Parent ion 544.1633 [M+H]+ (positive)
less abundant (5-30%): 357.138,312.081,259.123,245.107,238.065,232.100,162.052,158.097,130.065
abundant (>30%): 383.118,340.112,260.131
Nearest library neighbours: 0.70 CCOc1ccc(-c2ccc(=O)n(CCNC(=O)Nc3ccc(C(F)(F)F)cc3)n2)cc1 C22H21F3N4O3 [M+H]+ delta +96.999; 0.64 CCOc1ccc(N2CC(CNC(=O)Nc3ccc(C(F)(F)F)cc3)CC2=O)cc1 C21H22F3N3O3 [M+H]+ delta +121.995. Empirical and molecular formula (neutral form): C26H24F3N5O3S. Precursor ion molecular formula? C26H25F3N5O3S+. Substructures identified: sulfonamide; urea; benzene ring; pyrazole; trifluoromethyl. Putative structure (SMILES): NS(=O)(=O)c1ccc(-n2nc(CCCNC(=O)Nc3ccc(C(F)(F)F)cc3)cc2-c2ccccc2)cc1. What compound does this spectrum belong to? PTUPB. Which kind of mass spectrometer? Orbitrap ID-X. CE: merged NCE 20/30/60.
